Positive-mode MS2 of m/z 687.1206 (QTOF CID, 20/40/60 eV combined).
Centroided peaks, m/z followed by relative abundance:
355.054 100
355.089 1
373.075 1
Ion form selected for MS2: [2M+Na]+. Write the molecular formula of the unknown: C13H12ClF3N4O. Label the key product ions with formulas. 355.054 C13H12ClF3N4NaO+.
